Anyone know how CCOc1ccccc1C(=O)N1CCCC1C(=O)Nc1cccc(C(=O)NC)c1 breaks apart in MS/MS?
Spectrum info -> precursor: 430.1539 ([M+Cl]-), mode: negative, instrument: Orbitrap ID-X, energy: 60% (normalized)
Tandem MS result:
HIGH [> 30 %]: 92.0506 [C6H6N-]; 144.0455 [C9H6NO-]; 149.0722 [C8H9N2O-]; 246.1254 [C13H16N3O2-].
